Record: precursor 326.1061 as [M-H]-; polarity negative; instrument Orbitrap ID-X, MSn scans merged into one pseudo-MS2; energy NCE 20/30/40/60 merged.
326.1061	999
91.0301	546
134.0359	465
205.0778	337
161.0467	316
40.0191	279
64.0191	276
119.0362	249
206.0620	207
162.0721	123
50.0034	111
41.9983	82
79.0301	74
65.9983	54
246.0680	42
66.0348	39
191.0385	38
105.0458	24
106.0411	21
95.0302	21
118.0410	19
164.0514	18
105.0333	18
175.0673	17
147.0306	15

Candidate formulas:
C9H19F5N3O2P (-0.4 ppm), C16H14FN5O2 (+0.7 ppm), C11H17F4N5S (-2.1 ppm), C19H13N5O (+4.2 ppm), C15H18FNO6 (+4.8 ppm); 22 CHNOPSFCl formulas within 5 ppm
Proposed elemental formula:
C16H14FN5O2
Fragment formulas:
162.0721 C10H9FN-; 161.0467 C7H5N4O-; 134.0359 C6H4N3O-; 119.0362 C5H3N4-; 64.0191 C4H2N-; 50.0034 C3N-; 41.9983 CNO-; 40.0191 C2H2N-
List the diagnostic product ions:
41.9983 = cyanate
What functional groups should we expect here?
amide, benzene ring, aryl fluoride
Molecular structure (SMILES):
CC(NC(=O)Cc1nnc(-c2cnccn2)o1)c1ccc(F)cc1
Common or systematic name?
N-[1-(4-FLUOROPHENYL)ETHYL]-2-[5-(PYRAZIN-2-YL)-1,3,4-OXADIAZOL-2-YL]ACETAMIDE
